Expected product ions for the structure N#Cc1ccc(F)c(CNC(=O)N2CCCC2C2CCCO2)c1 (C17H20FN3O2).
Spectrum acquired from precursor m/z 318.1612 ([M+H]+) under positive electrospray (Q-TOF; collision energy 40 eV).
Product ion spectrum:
strong (>30%): 96.081 [C6H10N+] 124.113 [C8H14N+] 140.108 [C8H14NO+] 142.124 [C8H16NO+]
medium (5-30%): 70.065 [C4H8N+] 79.054 [C6H7+] 125.097 [C8H13O+] 134.041 [C8H5FN+]
CCS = 172.7
